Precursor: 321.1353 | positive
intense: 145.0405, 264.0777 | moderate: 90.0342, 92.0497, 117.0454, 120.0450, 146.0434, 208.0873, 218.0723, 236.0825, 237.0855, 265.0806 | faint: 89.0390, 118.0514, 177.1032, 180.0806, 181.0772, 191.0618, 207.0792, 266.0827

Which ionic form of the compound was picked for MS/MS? [M+H]+
Calc. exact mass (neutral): 320.1273
Formulas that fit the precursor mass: C12H22Cl2N6 (-0.9 ppm), C18H16N4O2 (+2.2 ppm), C10H17F5N4O2 (+2.7 ppm), C18H24OS2 (+3.6 ppm), C8H22F2N6OS2 (+4.9 ppm); 51 CHNOPSFCl formulas within 10 ppm
Elemental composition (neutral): C18H16N4O2
Product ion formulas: 264.0777 C15H10N3O2+; 236.0825 C14H10N3O+; 208.0873 C13H10N3+; 145.0405 C8H5N2O+; 120.0450 C7H6NO+; 117.0454 C7H5N2+; 92.0497 C6H6N+; 90.0342 C6H4N+
Rings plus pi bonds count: 13
Molecular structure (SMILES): O=C(NC1CC1)c1cccc(NC(=O)c2n[nH]c3ccccc23)c1
Putative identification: N-[3-(cyclopropylcarbamoyl)phenyl]-1H-indazole-3-carboxamide
Instrument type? Bruker timsTOF Pro 2
Which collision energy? stepped 20/40/60 eV
CCS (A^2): 182.7
